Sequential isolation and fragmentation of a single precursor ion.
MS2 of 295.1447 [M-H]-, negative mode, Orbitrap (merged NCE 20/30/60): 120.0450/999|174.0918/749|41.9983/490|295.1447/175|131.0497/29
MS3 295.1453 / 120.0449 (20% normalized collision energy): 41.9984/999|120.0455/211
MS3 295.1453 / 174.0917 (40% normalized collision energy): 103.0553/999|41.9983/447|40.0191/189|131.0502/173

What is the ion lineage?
C18H19N2O2-, minus C11H13NO gives C7H6NO-
C18H19N2O2-, minus C7H7NO gives C11H12NO-
Q: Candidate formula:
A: C18H20N2O2
Q: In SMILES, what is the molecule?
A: c1ccccc1CC(NC(=O)c1ccccc1)C(=O)NCC
